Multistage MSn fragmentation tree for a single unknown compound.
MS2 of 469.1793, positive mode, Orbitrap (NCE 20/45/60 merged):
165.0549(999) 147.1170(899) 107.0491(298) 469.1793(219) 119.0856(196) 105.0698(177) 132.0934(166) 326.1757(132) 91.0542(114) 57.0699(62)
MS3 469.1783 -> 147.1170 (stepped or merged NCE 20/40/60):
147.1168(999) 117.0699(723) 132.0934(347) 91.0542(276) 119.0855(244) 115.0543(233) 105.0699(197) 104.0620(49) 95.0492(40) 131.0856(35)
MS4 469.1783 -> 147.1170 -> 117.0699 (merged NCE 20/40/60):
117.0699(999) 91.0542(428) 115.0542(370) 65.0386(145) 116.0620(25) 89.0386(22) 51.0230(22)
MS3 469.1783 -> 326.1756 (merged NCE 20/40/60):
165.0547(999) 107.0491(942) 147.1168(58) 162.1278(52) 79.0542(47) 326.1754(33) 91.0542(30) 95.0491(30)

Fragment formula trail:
C25H29N2O5S+ -(C14H14N2O5S)-> C11H15+ -(C2H6)-> C9H9+
C25H29N2O5S+ -(C5H5NO2S)-> C20H24NO3+
Which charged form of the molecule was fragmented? [M+H]+
Identify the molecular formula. C25H28N2O5S
What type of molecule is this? Benzenoids > Benzene and substituted derivatives > Phenoxyacetic acid derivatives
Write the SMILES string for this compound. c1(CN(Cc2ccc(C(C)(C)C)cc2)S(=O)(=O)c2cccnc2)cccc(OCC(=O)O)c1
Name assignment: Evatanepag
